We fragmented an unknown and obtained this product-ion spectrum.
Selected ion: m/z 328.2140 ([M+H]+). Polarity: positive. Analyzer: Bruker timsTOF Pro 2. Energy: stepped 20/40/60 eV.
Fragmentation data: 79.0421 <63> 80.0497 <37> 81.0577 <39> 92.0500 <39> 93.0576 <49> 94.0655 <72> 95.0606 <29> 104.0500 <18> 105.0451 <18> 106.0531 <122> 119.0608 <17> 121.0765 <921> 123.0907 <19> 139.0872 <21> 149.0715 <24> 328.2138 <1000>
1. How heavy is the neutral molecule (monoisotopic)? 327.2059
2. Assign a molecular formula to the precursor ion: C18H26N5O+
3. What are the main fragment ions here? 121.0765 C7H9N2+; 106.0531 C6H6N2+; 94.0655 C6H8N+; 93.0576 C6H7N+; 92.0500 C6H6N+; 81.0577 C5H7N+; 80.0497 C5H6N+; 79.0421 C5H5N+
4. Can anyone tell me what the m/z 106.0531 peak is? C6H6N2+
5. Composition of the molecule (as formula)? C18H25N5O
6. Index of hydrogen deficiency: 9
7. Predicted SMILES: CCn1cc(C2CCN(C(=O)c3cc(N(C)C)ccn3)CC2)cn1
8. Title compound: 2-[4-(1-ethyl-1H-pyrazol-4-yl)piperidine-1-carbonyl]-N,N-dimethylpyridin-4-amine
